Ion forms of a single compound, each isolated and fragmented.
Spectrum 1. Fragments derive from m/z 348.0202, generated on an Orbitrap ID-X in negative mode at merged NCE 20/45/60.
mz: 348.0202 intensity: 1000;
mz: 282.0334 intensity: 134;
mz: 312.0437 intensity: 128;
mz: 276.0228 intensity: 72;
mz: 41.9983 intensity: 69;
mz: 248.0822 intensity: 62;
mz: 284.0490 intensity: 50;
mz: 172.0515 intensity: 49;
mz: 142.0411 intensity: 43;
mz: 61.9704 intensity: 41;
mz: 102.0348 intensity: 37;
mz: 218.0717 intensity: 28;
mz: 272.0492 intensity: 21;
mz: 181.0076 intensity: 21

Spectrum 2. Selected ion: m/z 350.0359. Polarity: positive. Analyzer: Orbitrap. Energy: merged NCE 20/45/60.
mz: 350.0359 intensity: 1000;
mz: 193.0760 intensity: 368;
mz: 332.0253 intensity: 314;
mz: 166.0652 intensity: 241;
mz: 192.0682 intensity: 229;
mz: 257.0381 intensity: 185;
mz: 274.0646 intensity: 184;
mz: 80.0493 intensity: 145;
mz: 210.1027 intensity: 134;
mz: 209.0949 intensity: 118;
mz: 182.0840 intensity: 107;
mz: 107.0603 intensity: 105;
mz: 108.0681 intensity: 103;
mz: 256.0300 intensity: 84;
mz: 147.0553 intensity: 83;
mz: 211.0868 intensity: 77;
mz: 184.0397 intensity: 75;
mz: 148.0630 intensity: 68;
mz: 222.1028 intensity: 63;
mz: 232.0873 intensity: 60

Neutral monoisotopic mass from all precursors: 349.0275 from 348.0202 as [M-H]-; 349.0286 from 350.0359 as [M+H]+.
formula: C15H12ClN3O3S
fragments: from the [M-H]- precursor, 312.0437 C15H10N3O3S-; 284.0490 C14H10N3O2S-; 282.0334 C14H8N3O2S-; 248.0822 C15H10N3O-; 41.9983 CNO-
smiles: O=C(CCl)Nc1cccc(NC2=NS(=O)(=O)c3ccccc32)c1
